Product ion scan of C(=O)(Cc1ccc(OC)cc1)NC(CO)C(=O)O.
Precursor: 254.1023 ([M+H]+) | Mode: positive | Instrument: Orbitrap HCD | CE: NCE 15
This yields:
Mass | Relative (%) | assignment
:--- | :--- | :---
60.0442 | 14 | C2H6NO+
88.0390 | 18 | C3H6NO2+
106.0497 | 100 | C3H8NO3+
121.0647 | 47 | C8H9O+
236.0914 | 4 | C12H14NO4+
254.1028 | 5 | C12H16NO5+
